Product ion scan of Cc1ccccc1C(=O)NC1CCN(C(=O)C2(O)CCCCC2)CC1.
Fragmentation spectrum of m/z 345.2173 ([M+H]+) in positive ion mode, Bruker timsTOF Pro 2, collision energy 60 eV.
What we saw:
119.0493; 0.662 = C8H7O+
109.0648; 0.034 = C7H9O+
99.0805; 0.044 = C6H11O+
91.0544; 1.000 = C7H7+
81.0697; 0.325 = C6H9+
79.0541; 0.173 = C6H7+
77.0381; 0.025 = C6H5+
65.0383; 0.038 = C5H5+
Ion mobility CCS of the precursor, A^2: 187.9
